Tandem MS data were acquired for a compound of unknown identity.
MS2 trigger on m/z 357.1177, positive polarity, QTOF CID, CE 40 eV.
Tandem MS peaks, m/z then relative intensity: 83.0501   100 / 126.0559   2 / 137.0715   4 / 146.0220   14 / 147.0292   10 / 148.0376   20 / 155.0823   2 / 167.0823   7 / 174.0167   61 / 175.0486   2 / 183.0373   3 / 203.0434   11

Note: [M+H]+ assumed; M = 357.1177 - 1.0073 = 356.1104 Da.
Accurate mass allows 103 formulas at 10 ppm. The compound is C15H15F3N4O3 (+2.2 ppm, 9 rings plus double bonds).
Taking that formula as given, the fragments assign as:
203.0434 C8H6F3N2O+, loss of C7H10N2O2
174.0167 C7H3F3NO+, loss of C8H13N3O2
148.0376 C6H5F3N+, loss of C9H11N3O3
146.0220 C6H3F3N+, loss of C9H13N3O3
137.0715 C7H9N2O+, loss of C8H7F3N2O2
83.0501 C5H7O+, loss of C10H9F3N4O2
Annotated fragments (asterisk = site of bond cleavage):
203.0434 *CNC(=O)c1ccncc1C(F)(F)F
174.0167 *C(=O)c1ccncc1C(F)(F)F
148.0376 *c1ccncc1C(F)(F)F
146.0220 *c1ccncc1C(F)(F)F
Identified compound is N-{[(2S,3S)-2-(3-methyl-1,2,4-oxadiazol-5-yl)oxolan-3-yl]methyl}-3-(trifluoromethyl)pyridine-4-carboxamide; C15H15F3N4O3; Cc1noc(C2OCCC2CNC(=O)c2ccncc2C(F)(F)F)n1
